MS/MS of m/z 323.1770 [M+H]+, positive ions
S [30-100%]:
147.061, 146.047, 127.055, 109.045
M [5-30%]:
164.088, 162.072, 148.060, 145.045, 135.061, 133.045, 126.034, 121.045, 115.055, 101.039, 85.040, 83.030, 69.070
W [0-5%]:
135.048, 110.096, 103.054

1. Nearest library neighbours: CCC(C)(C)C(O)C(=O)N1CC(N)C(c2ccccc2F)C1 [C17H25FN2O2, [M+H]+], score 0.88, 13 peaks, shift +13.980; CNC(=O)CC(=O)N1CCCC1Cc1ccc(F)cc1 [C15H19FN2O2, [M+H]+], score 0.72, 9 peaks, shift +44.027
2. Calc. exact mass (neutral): 322.1693
3. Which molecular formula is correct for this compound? C17H23FN2O3
4. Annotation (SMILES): C(C)C(CC)(C(=O)O)C(=O)N1CC(N)C(c2cccc(F)c2)C1
5. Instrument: Bruker timsTOF Pro 2
6. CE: 60 eV
7. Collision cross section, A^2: 172.4
